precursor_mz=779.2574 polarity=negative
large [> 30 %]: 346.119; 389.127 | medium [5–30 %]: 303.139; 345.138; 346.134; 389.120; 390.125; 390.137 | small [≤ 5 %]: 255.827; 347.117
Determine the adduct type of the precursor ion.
[2M-H]-
What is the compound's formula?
C21H18N4O4
Peak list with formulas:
346.119 C20H16N3O3-
Give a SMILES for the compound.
NC(=O)c1cc(C(=O)N2Cc3ccccc3CC2C(=O)O)nn1-c1ccccc1
Instrument:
Bruker timsTOF Pro 2
Collision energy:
40 eV
Collision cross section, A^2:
266.9
